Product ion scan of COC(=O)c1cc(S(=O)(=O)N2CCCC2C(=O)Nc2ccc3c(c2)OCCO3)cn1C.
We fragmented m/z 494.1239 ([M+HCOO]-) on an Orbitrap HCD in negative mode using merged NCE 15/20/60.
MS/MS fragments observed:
44.998 / 17 CHO2-; 67.018 / 3 C4H3O-; 80.050 / 3 C5H6N-; 96.045 / 3 C5H6NO-; 108.045 / 3 C6H6NO-; 122.024 / 26 C6H4NO2-; 123.032 / 14 C6H5NO2-; 124.040 / 100 C6H6NO2-; 138.055 / 25 C7H8NO2-; 149.011 / 5 C7H3NO3-; 150.055 / 3 C8H8NO2-; 201.066 / 3 C11H9N2O2-; 202.017 / 41 C7H8NO4S-; 233.092 / 3 C12H13N2O3-; 297.054 / 4 C12H13N2O5S-; 448.118 / 78
